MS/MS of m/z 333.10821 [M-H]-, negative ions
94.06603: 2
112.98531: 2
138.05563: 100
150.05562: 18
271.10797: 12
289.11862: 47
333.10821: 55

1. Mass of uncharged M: 334.1165
2. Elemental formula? C16H18N2O6
3. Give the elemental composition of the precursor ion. C16H17N2O6-
4. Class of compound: Organic acids and derivatives > Carboxylic acids and derivatives > Amino acids, peptides, and analogues
5. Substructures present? carboxylic acid, amide, methoxy, primary amine, benzene ring
6. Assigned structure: COc1cccc(C(=O)NC2CC(N)(C(=O)O)C3C(C(=O)O)C23)c1
7. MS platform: Orbitrap ID-X
8. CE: NCE 20%
